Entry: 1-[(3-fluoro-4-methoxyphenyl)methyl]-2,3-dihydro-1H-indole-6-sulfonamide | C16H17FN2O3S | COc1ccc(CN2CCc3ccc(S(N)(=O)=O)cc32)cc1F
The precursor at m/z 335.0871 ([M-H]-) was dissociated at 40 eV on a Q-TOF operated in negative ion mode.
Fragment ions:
131.0617|4, 169.0208|20, 195.0238|100, 196.0315|36 <C8H8N2O2S->
